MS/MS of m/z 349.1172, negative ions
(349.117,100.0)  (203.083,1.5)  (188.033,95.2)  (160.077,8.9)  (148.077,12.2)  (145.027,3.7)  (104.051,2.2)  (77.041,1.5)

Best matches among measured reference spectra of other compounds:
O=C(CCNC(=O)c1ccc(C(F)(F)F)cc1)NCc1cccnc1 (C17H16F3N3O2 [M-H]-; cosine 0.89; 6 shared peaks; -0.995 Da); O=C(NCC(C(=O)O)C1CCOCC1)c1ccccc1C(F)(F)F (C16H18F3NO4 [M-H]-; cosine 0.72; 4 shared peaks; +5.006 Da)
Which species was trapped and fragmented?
[M-H]-
Formula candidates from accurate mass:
C18H17F3N2O2 (+0.8 ppm), C13H18N8O2S (-8.2 ppm), C10H18F4N4O5 (+9.0 ppm); 86 CHNOPSFCl formulas within 10 ppm
Which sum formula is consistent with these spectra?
C18H17F3N2O2
Give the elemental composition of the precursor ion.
C18H16F3N2O2-
Loss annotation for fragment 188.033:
C10H11NO
Identify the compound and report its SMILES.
O=C(CCNC(=O)c1cccc(C(F)(F)F)c1)NCc1ccccc1
Instrument:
Bruker timsTOF Pro 2
Energy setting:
stepped 20/40/60 eV
Collision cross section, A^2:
179.3
